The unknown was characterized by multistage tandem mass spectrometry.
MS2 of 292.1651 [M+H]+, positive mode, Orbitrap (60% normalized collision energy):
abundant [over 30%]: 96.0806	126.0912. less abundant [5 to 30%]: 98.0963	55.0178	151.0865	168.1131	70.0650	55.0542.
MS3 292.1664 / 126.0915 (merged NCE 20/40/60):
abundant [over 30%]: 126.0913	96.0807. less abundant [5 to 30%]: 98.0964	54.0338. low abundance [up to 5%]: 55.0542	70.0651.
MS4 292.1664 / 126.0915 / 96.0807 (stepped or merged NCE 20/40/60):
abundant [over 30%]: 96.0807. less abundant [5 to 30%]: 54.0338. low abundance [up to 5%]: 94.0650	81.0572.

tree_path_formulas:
C15H22N3O3+, minus C8H10N2O2 gives C7H12NO+, minus CH2O gives C6H10N+
Q: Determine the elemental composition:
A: C15H21N3O3
Q: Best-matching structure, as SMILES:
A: C1CC2COC(c3noc(C4CC45CCOC5)n3)CN2C1
